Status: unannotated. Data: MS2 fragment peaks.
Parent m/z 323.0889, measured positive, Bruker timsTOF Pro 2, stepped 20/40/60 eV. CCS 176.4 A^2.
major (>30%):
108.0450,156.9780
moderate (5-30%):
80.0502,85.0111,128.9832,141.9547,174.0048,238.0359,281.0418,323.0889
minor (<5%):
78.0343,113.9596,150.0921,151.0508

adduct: [M+H]+
neutral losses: C3H6 (propene) to 281.0418
formula: C15H18N2O2S2
name: 3-(methylsulfanyl)-N-[(2-propoxypyridin-3-yl)methyl]thiophene-2-carboxamide
smiles: CCCOc1ncccc1CNC(=O)c1sccc1SC
